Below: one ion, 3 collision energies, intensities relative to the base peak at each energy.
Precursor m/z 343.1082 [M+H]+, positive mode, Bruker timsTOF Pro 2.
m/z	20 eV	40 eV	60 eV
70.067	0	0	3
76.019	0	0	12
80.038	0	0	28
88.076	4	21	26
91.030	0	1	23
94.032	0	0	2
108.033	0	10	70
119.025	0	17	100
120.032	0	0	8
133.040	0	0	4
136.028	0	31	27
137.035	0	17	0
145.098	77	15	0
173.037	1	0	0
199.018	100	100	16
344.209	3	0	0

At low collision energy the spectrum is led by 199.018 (C7H7N2O3S+); at high energy, 119.025 (C6H3N2O+) takes over.
Neutral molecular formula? C13H18N4O5S
Give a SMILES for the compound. CS(=O)(=O)c1ccc(NC(=O)NCC(=O)N2CCOCC2)cn1
